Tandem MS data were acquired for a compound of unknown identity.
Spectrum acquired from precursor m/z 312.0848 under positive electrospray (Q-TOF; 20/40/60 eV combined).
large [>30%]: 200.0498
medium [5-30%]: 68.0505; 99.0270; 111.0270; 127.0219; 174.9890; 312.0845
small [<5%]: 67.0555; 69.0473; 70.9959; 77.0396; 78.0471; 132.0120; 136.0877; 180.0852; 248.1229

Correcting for [M+H]+, the parent compound comes out at 312.0848 - 1.0073 = 311.0775 Da.
Mass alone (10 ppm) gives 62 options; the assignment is C13H17N3O2S2, error +4.2 ppm, RDBE 7.
Key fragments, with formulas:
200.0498 C7H10N3O2S+, loss of C6H8S
174.9890 C6H7O2S2+, loss of C7H11N3
111.0270 C6H7S+, loss of C7H11N3O2S
99.0270 C5H7S+, loss of C8H11N3O2S
68.0505 C4H6N+, loss of C9H12N2O2S2
It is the C13H17N3O2S2 compound drawn as Cc1cc(C)c(S(=O)(=O)N2CCC(n3cccn3)C2)s1.
